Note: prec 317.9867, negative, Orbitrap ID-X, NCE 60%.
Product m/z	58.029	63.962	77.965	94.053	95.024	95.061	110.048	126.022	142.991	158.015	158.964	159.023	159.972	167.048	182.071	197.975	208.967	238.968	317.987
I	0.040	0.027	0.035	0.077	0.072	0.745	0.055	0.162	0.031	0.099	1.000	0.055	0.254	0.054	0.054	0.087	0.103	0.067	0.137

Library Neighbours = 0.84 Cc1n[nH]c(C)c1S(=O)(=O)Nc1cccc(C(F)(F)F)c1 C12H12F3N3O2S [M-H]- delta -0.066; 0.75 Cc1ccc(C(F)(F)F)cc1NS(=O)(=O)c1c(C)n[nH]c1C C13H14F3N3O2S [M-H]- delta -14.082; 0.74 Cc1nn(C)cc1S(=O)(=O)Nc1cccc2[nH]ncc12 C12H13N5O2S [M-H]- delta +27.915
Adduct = [M-H]-
Neutral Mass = 318.9949
Candidate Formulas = C12H12Cl2NO3P (+2.5 ppm), C11H11Cl2N3O2S (-2.9 ppm), C14H6FNO5S (-3.4 ppm); 36 CHNOPSFCl formulas within 5 ppm
Formula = C11H11Cl2N3O2S
Fragments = 159.972 C6H4Cl2N-, 158.964 C6H3Cl2N-, 95.061 C5H7N2-, 94.053 C5H6N2-, 77.965 NO2S-
Smiles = Cc1nn(C)cc1S(=O)(=O)Nc1ccc(Cl)c(Cl)c1
